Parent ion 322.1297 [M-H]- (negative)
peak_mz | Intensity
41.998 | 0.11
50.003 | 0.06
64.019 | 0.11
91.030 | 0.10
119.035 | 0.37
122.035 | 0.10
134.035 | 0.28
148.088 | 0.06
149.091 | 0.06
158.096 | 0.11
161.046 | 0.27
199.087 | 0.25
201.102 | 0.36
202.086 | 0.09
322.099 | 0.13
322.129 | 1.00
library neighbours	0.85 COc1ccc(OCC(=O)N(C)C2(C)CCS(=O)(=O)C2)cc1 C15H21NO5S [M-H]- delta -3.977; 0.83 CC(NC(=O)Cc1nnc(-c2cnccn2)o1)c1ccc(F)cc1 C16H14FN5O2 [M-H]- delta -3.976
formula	C17H17N5O2
name	N-[(3,4-DIMETHYLPHENYL)METHYL]-2-[5-(PYRAZIN-2-YL)-1,3,4-OXADIAZOL-2-YL]ACETAMIDE
smiles	Cc1ccc(CNC(=O)Cc2nnc(-c3cnccn3)o2)cc1C
instrument	Orbitrap ID-X
collision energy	merged NCE 20/30/60
